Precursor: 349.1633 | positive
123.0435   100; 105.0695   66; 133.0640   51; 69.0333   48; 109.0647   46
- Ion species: [M+H]+
- What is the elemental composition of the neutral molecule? C19H24O6
- Assign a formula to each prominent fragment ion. 133.0640 C9H9O+, 123.0435 C7H7O2+, 105.0695 C8H9+
- What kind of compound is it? Steroids and steroid derivatives / Steroid lactones
- What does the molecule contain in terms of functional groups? lactone; ketone; alcohol
- Top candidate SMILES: CC1=CC(=O)C(O)C2(C)C1CC(=O)C1(C)C3C(=O)OC(C3C)C(O)C12
- Name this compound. Eurycomalactone
- Source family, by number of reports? Simaroubaceae
- Instrument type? Orbitrap ID-X
- Energy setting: NCE 60
